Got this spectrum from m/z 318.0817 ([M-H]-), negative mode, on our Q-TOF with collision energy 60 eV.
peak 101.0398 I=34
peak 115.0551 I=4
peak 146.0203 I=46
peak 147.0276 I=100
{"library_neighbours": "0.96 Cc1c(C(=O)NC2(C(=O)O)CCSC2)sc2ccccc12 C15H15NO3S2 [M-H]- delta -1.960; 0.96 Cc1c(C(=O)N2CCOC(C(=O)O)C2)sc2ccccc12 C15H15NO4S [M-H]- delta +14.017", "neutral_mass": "319.0878", "formula": "C16H17NO4S", "fragments": "147.0276 C9H7S-; 146.0203 C9H6S-", "smiles": "OC(=O)CC1CN(C(=O)c2sc3ccccc3c2C)CCO1"}
